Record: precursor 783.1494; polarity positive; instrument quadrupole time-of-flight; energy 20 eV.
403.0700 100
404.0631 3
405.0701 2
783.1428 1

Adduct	[2M+Na]+
Formula	C17H18Cl2N4O2
Precursor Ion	C34H36Cl4N8NaO4+
